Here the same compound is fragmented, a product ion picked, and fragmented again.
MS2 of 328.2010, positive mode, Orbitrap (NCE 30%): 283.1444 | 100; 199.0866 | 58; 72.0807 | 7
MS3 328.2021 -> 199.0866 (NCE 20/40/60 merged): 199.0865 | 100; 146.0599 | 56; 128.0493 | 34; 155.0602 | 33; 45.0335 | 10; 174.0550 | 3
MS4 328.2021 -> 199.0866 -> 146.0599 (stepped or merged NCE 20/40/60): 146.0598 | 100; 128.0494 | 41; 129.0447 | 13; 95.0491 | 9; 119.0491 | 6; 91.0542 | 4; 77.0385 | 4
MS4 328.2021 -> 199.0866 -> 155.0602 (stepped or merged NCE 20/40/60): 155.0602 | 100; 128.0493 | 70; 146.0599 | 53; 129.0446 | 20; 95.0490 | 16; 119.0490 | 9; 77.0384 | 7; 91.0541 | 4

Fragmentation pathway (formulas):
C19H26N3O2+ -(C7H15NO)-> C12H11N2O+ -(C3H3N)-> C9H8NO+
C19H26N3O2+ -(C7H15NO)-> C12H11N2O+ -(C2H4O)-> C10H7N2+
Q: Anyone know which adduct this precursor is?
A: [M+H]+
Q: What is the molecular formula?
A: C19H25N3O2
Q: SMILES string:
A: CN(C)CCN(C(=O)c1ccc2ccccc2n1)C1CCOCC1
